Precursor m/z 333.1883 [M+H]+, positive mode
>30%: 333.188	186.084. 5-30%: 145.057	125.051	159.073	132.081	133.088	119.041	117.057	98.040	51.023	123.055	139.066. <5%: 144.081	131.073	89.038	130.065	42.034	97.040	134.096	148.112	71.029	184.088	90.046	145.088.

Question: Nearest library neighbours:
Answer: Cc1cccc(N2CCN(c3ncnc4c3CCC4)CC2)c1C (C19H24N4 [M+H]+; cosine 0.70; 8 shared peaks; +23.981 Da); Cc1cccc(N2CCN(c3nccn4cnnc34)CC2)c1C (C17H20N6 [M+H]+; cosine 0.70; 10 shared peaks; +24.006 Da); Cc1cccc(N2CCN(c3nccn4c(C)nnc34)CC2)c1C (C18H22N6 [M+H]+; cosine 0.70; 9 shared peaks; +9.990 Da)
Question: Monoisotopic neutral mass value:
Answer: 332.1813
Question: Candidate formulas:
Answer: C12H24N6O5 (+0.6 ppm), C18H22F2N4 (-0.7 ppm), C15H29ClN4S (+2.6 ppm), C15H28F4OS (+4.0 ppm); 15 CHNOPSFCl formulas within 5 ppm
Question: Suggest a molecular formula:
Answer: C18H22F2N4
Question: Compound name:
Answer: 4-(difluoromethyl)-6-[4-(2,3-dimethylphenyl)piperazin-1-yl]-2-methylpyrimidine
Question: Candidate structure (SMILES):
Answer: Cc1nc(C(F)F)cc(N2CCN(c3cccc(C)c3C)CC2)n1
Question: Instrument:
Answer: Orbitrap ID-X, MSn scans merged into one pseudo-MS2
Question: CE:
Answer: NCE 20/40/60 merged
